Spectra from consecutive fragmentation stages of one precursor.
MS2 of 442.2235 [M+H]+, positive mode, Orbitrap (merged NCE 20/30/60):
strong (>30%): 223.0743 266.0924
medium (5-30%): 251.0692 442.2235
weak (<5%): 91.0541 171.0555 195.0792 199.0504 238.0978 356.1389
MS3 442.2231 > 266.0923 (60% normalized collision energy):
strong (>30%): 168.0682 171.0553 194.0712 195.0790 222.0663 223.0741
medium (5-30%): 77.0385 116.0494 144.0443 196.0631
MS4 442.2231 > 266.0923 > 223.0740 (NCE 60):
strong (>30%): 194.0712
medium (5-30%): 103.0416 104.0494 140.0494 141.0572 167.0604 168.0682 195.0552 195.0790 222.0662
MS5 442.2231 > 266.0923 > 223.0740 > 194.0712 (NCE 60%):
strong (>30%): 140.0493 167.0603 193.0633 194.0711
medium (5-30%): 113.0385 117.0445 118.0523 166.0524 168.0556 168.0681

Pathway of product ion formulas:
C26H28N5O2+ -(C11H16N2)-> C15H12N3O2+ -(C2H3O)-> C13H9N3O+ -(CHO)-> C12H8N3+
{"formula": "C26H27N5O2", "smiles": "COc1ccc(-n2ncc(C(=O)N3CCN(Cc4ccccc4)CC3)c2-n2cccc2)cc1"}
